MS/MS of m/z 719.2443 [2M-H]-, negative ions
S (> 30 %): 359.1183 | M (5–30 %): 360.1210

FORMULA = C17H20N4O3S
PRECURSOR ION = C34H39N8O6S2-
FRAGMENTS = 359.1183 C17H19N4O3S-
NAME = 1-[2-(1-methyl-1H-pyrazol-4-yl)-1,3-thiazole-5-carbonyl]-octahydro-1H-indole-2-carboxylic acid
SMILES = Cn1cc(-c2ncc(C(=O)N3C(C(=O)O)CC4CCCCC43)s2)cn1
INSTRUMENT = Bruker timsTOF Pro 2
COLLISION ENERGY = 20 eV
CCS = 253.8
